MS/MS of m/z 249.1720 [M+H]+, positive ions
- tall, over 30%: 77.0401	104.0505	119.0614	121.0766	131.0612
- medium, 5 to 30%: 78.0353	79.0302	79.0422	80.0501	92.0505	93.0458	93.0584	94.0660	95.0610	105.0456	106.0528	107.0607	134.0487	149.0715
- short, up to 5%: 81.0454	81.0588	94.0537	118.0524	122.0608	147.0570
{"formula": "C13H20N4O", "fragments": "131.0612 C8H7N2+, 121.0766 C7H9N2+, 119.0614 C7H7N2+, 104.0505 C7H6N+, 94.0660 C6H8N+, 93.0584 C6H7N+, 80.0501 C5H6N+, 79.0302 C4H3N2+", "name": "1-[4-(propan-2-yl)pyrimidine-5-carbonyl]-1,4-diazepane", "smiles": "CC(C)c1ncncc1C(=O)N1CCCNCC1", "instrument": "Bruker timsTOF Pro 2", "collision_energy": "60 eV", "ccs": "163.7"}
